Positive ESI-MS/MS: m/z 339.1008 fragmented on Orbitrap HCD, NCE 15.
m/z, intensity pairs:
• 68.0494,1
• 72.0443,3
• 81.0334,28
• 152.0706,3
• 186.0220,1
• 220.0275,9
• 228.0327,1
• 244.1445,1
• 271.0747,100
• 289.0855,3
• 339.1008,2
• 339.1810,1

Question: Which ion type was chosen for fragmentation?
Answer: [M+H]+
Question: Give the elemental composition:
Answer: C15H18N2O5S
Question: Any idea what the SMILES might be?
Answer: N(C)(C)C(=O)c1ccc(S(=O)(=O)N(Cc2ccco2)C2CC2)o1
